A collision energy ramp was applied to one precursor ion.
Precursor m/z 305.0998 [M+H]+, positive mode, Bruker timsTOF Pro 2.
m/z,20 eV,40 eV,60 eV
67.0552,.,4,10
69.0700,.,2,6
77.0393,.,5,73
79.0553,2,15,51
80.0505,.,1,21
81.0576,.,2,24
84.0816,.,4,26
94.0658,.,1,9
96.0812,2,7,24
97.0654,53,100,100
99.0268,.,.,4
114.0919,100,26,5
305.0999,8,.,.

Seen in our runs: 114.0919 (C6H12NO+) tops the low-energy scan, 97.0654 (C6H9O+) tops the high-energy scan.
- Annotate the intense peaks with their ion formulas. 114.0919 C6H12NO+; 97.0654 C6H9O+; 96.0812 C6H10N+; 84.0816 C5H10N+; 81.0576 C5H7N+; 80.0505 C5H6N+; 79.0553 C6H7+; 77.0393 C6H5+
- Molecular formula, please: C12H20N2O3S2
- Structure, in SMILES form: Cc1cc(S(=O)(=O)NC2(CN)CCOCC2)sc1C
